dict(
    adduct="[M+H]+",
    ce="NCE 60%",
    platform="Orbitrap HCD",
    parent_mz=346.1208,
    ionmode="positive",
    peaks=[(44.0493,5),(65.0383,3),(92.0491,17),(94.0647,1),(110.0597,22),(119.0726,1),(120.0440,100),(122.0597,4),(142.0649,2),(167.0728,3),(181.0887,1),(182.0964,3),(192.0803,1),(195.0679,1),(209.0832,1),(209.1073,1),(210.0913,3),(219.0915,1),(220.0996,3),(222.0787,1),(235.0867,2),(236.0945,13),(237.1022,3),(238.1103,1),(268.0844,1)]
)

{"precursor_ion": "C17H20N3O3S+", "fragments": "236.0945 C15H12N2O+, 122.0597 C7H8NO+, 120.0440 C7H6NO+, 92.0491 C6H6N+, 44.0493 C2H6N+", "formula": "C17H19N3O3S", "rdbe": "10", "smiles": "Cc1ccc(C(=O)N2CCc3ccc(S(=O)(=O)N(C)C)cc32)cn1"}
